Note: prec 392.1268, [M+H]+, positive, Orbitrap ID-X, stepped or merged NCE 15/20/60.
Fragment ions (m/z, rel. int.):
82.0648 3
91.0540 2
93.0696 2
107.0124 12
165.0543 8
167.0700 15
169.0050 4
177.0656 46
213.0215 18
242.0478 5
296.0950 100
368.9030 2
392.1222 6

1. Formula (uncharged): C18H21N3O5S
2. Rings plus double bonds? 10
3. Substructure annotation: sulfonamide, benzene ring, piperidine
4. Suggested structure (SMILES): O=S(=O)(c1ccc2c(c1)OCCCO2)N1CCCC(Oc2cnccn2)C1
